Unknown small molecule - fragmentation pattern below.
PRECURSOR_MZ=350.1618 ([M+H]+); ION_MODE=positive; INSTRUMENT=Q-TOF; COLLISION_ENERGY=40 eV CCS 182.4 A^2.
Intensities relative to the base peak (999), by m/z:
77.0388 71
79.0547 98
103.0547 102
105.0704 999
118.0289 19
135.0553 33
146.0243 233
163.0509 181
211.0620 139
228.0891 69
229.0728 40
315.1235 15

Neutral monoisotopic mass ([M+H]+): 350.1618 - 1.0073 = 349.1545 Da
Formula: C19H19N5O2, +1.9 ppm, RDBE 13 (one of 55 candidates at 10 ppm).
Fragment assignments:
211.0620 C11H7N4O+, loss of C8H13NO
163.0509 C8H7N2O2+, loss of C11H13N3
146.0243 C8H4NO2+, loss of C11H16N4
105.0704 C8H9+, loss of C11H11N5O2
103.0547 C8H7+, loss of C11H13N5O2
Solution: 3-(carbamoylamino)-N-[1-(2-phenylethyl)-1H-pyrazol-5-yl]benzamide (C19H19N5O2), SMILES NC(=O)Nc1cccc(C(=O)Nc2ccnn2CCc2ccccc2)c1.
